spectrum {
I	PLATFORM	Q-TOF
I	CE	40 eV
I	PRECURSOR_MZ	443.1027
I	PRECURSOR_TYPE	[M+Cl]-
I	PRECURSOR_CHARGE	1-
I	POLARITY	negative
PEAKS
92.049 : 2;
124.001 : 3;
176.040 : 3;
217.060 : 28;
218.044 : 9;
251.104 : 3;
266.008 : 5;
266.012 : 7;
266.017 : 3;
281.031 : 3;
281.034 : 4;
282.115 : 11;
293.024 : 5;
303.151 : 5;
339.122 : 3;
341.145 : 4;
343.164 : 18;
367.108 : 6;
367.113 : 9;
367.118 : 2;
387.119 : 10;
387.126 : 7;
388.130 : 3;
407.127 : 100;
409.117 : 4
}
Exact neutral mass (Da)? 408.1331. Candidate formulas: C17H23F3N2O4S (+0.6 ppm), C28H21FS (-3.7 ppm), C13H23F3N2O9 (-5.6 ppm), C13H19F3N8O2S (+7.2 ppm); 194 CHNOPSFCl formulas within 10 ppm. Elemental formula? C17H23F3N2O4S. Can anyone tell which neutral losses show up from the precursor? ClH (hydrogen chloride) to 407.127. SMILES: CC(C)C(O)C1(CNS(=O)(=O)c2ccc(C(=O)NCC(F)(F)F)cc2)CC1.
